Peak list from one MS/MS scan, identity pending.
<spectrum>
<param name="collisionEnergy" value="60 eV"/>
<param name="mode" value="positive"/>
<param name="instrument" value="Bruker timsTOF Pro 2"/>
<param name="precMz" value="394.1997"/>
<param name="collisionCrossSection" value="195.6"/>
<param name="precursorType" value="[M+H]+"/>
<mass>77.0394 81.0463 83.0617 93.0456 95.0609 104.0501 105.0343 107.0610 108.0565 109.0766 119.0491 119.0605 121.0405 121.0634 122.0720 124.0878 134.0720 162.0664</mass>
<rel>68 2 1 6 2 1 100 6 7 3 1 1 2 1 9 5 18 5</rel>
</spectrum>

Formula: C20H23N7O2
Smiles: Cc1c(C(=O)NC2CCN(C(=O)c3ccccc3)CC2)nnn1-c1ccn(C)n1
Name: N-(1-benzoylpiperidin-4-yl)-5-methyl-1-(1-methyl-1H-pyrazol-3-yl)-1H-1,2,3-triazole-4-carboxamide
